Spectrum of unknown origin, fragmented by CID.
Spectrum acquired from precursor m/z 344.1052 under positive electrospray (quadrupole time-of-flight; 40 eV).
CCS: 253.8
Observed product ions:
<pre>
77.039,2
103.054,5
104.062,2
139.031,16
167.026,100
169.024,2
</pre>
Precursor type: [M+H]+
Neutral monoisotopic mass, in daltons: 343.0975
What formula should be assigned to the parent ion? C19H19ClNO3+
Which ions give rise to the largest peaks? 167.026 C9H8ClO+; 139.031 C8H8Cl+; 103.054 C8H7+
Peak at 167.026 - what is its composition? C9H8ClO+
If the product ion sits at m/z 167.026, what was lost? C10H11NO2
Formula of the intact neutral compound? C19H18ClNO3
How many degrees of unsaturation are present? 11
Substructures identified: carboxylic acid; amide; benzene ring; aryl chloride
Structure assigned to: 1-(2-chloro-4,5-dimethylbenzoyl)-1,2,3,4-tetrahydroquinoline-4-carboxylic acid
Structure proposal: N1(C(=O)c2cc(C)c(C)cc2Cl)CCC(C(=O)O)c2ccccc21
